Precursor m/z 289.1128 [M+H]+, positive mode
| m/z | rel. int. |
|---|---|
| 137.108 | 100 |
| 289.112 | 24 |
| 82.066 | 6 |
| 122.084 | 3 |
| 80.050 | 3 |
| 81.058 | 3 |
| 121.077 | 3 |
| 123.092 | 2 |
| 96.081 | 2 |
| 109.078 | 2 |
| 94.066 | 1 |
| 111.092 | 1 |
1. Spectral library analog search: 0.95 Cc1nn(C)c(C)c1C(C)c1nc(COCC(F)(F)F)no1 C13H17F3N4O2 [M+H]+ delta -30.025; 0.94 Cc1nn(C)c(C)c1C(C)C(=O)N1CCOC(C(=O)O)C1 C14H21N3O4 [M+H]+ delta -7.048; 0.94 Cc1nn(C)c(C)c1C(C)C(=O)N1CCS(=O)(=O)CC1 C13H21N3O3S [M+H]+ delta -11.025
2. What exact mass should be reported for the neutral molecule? 288.1045
3. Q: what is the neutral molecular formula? C14H16N4OS
4. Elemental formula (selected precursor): C14H17N4OS+
5. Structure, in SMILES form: Cc1nn(C)c(C)c1C(C)c1nc(-c2ccsc2)no1
6. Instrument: Bruker timsTOF Pro 2
7. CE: 20/40/60 eV combined
8. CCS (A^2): 173.2
